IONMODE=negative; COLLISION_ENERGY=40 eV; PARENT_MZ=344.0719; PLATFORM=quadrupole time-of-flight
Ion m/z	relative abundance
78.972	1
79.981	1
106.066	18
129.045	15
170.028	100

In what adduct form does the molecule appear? [M-H]-
What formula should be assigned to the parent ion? C16H14N3O4S-
Formula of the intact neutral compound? C16H15N3O4S
Groups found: carboxylic acid; sulfonamide; benzene ring; imidazole
Which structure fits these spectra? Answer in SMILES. Cc1ccc(S(=O)(=O)NCc2nc3cc(C(=O)O)ccc3[nH]2)cc1
